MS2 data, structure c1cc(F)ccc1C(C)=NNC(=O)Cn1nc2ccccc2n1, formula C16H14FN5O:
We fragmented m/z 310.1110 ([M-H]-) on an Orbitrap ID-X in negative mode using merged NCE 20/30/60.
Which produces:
41.9979 (3, CNO-), 90.0341 (7), 92.0497 (9), 118.0401 (100, C6H4N3-), 121.0449 (3, C8H6F-), 177.0456 (5), 189.0455 (6), 226.1021 (9), 310.1090 (33, C16H13FN5O-)
